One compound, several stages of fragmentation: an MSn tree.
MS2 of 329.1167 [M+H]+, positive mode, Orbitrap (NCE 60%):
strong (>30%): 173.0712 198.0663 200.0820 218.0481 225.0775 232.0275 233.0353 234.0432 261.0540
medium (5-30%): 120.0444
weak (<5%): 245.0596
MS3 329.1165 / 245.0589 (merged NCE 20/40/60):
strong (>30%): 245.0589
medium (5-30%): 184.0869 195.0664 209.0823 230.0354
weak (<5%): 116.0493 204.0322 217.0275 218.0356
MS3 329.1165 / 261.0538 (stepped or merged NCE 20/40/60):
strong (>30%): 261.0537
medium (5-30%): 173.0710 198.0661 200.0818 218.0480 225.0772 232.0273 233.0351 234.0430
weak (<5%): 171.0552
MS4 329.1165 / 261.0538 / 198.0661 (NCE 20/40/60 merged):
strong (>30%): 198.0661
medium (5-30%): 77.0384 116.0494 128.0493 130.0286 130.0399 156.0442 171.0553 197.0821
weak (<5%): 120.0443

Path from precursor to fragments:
C17H18ClN4O+, minus C5H8O gives C12H10ClN4+
C17H18ClN4O+, minus C5H8 gives C12H10ClN4O+, minus CH2ClN gives C11H8N3O+
FORMULA	C17H17ClN4O
SMILES	CN1C(=O)c2ccccc2N(C2CCCC2)c2nc(Cl)ncc21
NAME	2-chloro-11-cyclopentyl-5-methyl-5H-benzo[e]pyrimido[5,4-b][1,4]diazepin-6(11H)-one
